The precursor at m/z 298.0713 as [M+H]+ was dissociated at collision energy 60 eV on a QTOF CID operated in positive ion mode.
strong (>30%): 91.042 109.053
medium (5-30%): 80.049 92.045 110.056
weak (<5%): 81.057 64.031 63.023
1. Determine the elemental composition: C14H13F2NO2S
2. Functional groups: benzene ring; pyridine; aryl fluoride
3. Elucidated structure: c1c(F)ccc(F)c1S(=O)Cc1cccc(OCC)n1
